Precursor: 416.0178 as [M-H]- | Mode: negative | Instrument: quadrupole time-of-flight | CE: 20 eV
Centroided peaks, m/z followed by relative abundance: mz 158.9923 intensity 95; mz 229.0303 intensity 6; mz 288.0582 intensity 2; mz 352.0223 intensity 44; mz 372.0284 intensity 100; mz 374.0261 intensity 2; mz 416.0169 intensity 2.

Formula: C18H12FN3O4S2
Key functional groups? carboxylic acid, aniline nitrogen, sulfonamide, benzene ring, imidazole, thiazole, aryl fluoride
Identify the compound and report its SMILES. c1cn2cc(-c3ccc(NS(=O)(=O)c4ccc(F)c(C(=O)O)c4)cc3)nc2s1
